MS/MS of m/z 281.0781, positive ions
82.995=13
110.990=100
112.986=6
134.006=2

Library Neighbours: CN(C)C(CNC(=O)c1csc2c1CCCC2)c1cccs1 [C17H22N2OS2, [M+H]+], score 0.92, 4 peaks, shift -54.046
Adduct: [M+H]+
Candidate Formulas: C13H16N2OS2 (+1.5 ppm), C10H17FN2O2S2 (-2.6 ppm), C8H8F4N6O (+4.5 ppm); 47 CHNOPSFCl formulas within 10 ppm
Formula: C13H16N2OS2
Fragments: 110.990 C5H3OS+; 82.995 C4H3S+
Rdbe: 7
Smiles: CN(C)C(CNC(=O)c1cccs1)c1cccs1
Instrument: Bruker timsTOF Pro 2
Collision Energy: 60 eV
Ccs: 161.0
